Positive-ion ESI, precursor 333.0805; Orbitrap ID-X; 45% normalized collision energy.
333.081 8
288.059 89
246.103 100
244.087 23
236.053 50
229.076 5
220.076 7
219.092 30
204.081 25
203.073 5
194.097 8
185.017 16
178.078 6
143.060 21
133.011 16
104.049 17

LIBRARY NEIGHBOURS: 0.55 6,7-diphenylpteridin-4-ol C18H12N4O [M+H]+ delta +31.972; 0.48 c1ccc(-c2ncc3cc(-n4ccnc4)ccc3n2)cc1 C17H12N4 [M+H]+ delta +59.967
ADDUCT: [M+H]+
NEUTRAL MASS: 332.0732
FORMULA: C18H12N4OS
GROUPS: benzene ring; pyrimidine
SMILES: O=c1[nH]c(=S)[nH]c2nc(-c3ccccc3)c(-c3ccccc3)nc12
NAME: SCR7 pyrazine
